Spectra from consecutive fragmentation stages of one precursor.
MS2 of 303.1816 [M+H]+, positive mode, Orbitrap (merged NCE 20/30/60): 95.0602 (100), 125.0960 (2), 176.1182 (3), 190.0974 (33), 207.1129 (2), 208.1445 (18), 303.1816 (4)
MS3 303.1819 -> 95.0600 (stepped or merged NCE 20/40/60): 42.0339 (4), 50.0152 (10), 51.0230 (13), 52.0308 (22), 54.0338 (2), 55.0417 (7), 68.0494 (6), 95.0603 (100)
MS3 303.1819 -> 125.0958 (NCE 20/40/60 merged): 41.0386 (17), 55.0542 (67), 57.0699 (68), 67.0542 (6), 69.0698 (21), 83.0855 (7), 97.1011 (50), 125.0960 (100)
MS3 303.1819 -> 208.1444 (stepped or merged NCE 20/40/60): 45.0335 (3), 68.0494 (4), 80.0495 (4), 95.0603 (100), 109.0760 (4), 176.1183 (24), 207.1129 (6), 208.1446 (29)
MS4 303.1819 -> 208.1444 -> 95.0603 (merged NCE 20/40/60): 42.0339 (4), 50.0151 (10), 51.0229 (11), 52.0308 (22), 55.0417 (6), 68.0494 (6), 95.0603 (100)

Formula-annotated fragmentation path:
C16H23N4O2+ -(C11H16N2O2)-> C5H7N2+
C16H23N4O2+ -(C5H5NO)-> C11H18N3O+ -(C6H11NO)-> C5H7N2+
State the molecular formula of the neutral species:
C16H22N4O2
Deduced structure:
COC1CC(COc2cccnc2)N(Cc2ccnn2C)C1
